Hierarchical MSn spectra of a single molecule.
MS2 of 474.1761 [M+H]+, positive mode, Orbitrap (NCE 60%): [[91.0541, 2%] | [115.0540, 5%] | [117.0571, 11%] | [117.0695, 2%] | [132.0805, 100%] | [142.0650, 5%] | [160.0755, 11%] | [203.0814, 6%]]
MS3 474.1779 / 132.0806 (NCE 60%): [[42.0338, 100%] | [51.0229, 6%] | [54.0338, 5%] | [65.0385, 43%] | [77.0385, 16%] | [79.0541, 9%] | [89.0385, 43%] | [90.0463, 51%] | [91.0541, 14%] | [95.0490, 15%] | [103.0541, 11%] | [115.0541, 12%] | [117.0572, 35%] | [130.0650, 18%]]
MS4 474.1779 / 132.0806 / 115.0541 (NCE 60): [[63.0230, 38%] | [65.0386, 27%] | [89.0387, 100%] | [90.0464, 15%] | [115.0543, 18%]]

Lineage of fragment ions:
C25H24N5O5+, minus C16H14N4O5 gives C9H10N+, minus H3N gives C9H7+
Molecular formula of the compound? C25H23N5O5. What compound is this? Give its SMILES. O=C1NC(=O)NC1(C)c1cccc(CNC(=O)c2cc(-c3cc(C)oc3C)nc3onc(C)c23)c1.
